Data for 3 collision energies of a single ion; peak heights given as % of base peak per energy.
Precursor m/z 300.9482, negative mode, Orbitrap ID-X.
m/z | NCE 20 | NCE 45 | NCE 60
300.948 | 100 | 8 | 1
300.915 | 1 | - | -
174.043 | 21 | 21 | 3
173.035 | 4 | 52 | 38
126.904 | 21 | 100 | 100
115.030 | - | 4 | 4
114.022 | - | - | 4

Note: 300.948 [C9H6IN2O2-] is the top peak at low CE, replaced by 126.904 [I-] once the energy is high.
ADDUCT: [M-H]-
FRAGMENTS: 174.043 C9H6N2O2-; 173.035 C9H5N2O2-; 126.904 I-
FORMULA: C9H7IN2O2
NAME: methyl 3-iodo-1H-indazole-5-carboxylate
SMILES: COC(=O)c1ccc2n[nH]c(I)c2c1
